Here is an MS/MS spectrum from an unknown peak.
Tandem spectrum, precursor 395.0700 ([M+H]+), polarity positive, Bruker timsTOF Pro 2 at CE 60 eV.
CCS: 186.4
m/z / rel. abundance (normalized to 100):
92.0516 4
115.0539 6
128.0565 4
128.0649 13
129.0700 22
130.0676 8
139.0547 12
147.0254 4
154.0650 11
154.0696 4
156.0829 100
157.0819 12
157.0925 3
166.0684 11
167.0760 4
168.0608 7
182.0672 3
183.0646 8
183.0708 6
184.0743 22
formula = C20H14N2O5S
smiles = O=C1NC(=O)c2cc(S(=O)(=O)Nc3cccc(Oc4ccccc4)c3)ccc21
